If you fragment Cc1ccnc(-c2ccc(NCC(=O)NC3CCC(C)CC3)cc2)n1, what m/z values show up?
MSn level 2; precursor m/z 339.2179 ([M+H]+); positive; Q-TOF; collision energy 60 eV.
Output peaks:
strong (>30%): 198.103 [C12H12N3+]
medium (5-30%): 131.061 [C8H7N2+] 169.077 [C11H9N2+] 170.082 171.092 [C11H11N2+] 182.083 [C12H10N2+] 183.080 197.095
Collision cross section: 199.5
